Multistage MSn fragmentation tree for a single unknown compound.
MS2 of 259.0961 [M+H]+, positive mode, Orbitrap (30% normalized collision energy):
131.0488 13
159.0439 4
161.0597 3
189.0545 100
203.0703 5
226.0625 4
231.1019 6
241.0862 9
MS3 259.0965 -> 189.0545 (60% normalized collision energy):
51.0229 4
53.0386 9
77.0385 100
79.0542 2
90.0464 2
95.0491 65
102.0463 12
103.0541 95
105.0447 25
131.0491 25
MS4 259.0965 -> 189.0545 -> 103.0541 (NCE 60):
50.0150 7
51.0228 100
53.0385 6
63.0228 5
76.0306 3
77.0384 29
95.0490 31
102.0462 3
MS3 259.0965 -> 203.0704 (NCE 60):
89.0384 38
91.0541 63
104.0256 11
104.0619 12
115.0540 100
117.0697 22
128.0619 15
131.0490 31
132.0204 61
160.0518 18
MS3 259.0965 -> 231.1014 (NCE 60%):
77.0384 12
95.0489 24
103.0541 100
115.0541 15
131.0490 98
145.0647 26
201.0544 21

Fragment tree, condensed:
C15H15O4+ -(C4H6O)-> C11H9O3+ -(C3H2O3)-> C8H7+
C15H15O4+ -(C3H4O)-> C12H11O3+
C15H15O4+ -(CO)-> C14H15O3+
Predicted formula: C15H14O4. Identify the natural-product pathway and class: Shikimates and Phenylpropanoids > Coumarins > Simple coumarins. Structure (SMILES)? C=C(C)C(=O)Cc1c(OC)ccc2ccc(=O)oc12. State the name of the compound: Murrayone. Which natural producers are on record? Murraya gleniei, Murraya paniculata, among others.
